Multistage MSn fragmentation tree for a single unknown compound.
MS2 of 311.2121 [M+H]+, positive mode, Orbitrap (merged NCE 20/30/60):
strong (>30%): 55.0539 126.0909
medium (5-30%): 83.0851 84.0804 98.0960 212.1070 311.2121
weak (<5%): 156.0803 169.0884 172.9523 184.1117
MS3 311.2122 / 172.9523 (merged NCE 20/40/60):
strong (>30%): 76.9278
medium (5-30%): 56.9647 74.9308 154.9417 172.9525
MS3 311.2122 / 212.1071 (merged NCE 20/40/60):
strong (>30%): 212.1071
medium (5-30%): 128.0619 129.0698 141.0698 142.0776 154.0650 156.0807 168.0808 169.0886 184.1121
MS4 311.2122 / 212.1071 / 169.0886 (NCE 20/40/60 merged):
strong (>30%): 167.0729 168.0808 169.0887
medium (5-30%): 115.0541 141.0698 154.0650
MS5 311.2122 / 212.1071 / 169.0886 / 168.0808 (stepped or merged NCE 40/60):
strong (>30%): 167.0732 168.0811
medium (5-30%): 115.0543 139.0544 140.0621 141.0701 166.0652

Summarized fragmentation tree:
C20H27N2O+, minus C6H13N gives C14H14NO+, minus C2H3O gives C12H11N+, minus H gives C12H10N+
Formula: C20H26N2O
Name: 1-[1-ETHYL-4-(4-METHYLPHENYL)-1H-PYRROLE-2-CARBONYL]-3-METHYLPIPERIDINE
Smiles: CCn1cc(-c2ccc(C)cc2)cc1C(=O)N1CCCC(C)C1
